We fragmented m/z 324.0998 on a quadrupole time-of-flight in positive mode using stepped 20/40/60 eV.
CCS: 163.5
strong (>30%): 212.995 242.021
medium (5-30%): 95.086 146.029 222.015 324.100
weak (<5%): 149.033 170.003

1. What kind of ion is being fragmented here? [M+H]+
2. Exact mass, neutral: 323.0915
3. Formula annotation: C12H16F3N3O2S
4. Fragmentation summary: 242.021 C6H7F3N3O2S+, 212.995 C5H4F3N2O2S+, 170.003 C5H4N3O2S+, 149.033 C5H4F3N2+, 95.086 C7H11+
5. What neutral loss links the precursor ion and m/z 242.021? C6H10
6. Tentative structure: Cn1cc(S(=O)(=O)N2CCC3(CCC3)C2)c(C(F)(F)F)n1
